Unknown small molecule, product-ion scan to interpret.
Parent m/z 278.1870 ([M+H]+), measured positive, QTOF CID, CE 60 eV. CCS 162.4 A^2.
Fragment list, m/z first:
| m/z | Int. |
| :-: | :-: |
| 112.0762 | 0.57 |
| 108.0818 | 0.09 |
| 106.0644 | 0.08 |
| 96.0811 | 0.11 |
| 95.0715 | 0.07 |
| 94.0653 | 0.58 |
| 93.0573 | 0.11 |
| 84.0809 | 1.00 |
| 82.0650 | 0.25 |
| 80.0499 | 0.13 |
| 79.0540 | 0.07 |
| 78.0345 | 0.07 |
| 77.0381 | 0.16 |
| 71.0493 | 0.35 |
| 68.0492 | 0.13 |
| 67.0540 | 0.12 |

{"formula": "C15H23N3O2", "smiles": "C1COC(c2noc(C3CCN(CC4CC4)CC3)n2)C1"}
